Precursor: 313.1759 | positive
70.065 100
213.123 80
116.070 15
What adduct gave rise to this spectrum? [M+H]+
Candidate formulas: C15H24N2O5 (+0.3 ppm), C18H29ClS (+2.5 ppm), C18H23F3O (-4.7 ppm); 16 CHNOPSFCl formulas within 5 ppm
Elemental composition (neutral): C15H24N2O5
Looking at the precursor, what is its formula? C15H25N2O5+
What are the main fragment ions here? 213.123 C10H17N2O3+, 116.070 C5H10NO2+, 70.065 C4H8N+
Motif-indicating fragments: 70.065 = pyrrolinium (proline/pyrrolidine immonium)
Best-matching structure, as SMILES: CC(C)(C)OC(=O)N1CCCC1C(=O)N1CCCC1C(=O)O
Common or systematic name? Boc-Pro-Pro-OH
Instrument: Orbitrap ID-X, MSn scans merged into one pseudo-MS2
Collision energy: stepped or merged NCE 20/30/40/60
